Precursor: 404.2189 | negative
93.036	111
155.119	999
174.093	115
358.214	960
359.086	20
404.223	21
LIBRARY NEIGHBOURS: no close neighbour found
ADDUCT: [M+HCOO]-
FORMULA: C20H29N3O3
PRECURSOR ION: C21H30N3O5-
FRAGMENTS: 358.214 C20H28N3O3-; 174.093 C11H12NO-; 155.119 C8H15N2O-; 93.036 C6H5O-
SMILES: C1CC(CC(=O)NC)CCN1C(=O)NC1CC1c1ccc(OCC)cc1
INSTRUMENT: Bruker timsTOF Pro 2
COLLISION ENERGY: stepped 20/40/60 eV
CCS: 209.0
